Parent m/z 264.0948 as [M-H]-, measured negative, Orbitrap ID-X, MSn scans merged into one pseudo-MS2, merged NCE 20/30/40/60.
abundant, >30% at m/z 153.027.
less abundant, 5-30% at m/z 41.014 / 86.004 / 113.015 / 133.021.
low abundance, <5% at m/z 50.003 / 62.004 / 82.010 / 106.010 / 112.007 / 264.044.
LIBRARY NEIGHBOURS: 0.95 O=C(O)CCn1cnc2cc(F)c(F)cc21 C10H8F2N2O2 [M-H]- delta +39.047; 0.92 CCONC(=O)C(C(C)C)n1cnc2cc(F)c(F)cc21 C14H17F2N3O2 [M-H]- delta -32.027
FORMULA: C13H13F2N3O
FRAGMENTS: 153.027 C7H3F2N2-; 133.021 C7H2FN2-; 113.015 C7HN2-
SMILES: O=C(CCn1cnc2cc(F)c(F)cc21)NC1CC1
